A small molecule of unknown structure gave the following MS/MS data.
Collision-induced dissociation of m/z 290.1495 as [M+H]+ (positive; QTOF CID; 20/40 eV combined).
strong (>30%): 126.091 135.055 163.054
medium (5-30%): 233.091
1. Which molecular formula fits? C15H19N3O3
2. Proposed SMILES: CCC1NCCC1C(=O)Nc1ccc2c(c1)OCC(=O)N2
